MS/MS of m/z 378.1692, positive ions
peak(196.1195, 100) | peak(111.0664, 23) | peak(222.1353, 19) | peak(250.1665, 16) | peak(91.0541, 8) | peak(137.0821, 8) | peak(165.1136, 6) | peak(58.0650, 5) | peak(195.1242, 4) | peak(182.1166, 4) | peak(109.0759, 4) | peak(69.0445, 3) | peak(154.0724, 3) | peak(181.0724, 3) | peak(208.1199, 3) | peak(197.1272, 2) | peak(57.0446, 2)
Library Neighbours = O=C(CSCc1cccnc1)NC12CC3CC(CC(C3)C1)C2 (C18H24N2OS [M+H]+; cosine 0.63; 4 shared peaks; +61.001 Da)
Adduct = [M+H]+
Candidate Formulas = C18H24ClN5O2 (+0.2 ppm), C13H29F2N3O3S2 (+0.2 ppm), C16H20FN7O3 (+2.0 ppm), C17H29Cl2N3O2 (-4.7 ppm); 41 CHNOPSFCl formulas within 5 ppm
Formula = C18H24ClN5O2
Fragments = 222.1353 C10H16N5O+, 196.1195 C8H14N5O+, 111.0664 C4H7N4+
Smiles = CC(C)NC(=O)c1nnc(N2CCC(Oc3ccccc3Cl)CC2)n1C
Instrument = Orbitrap ID-X
Collision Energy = NCE 45
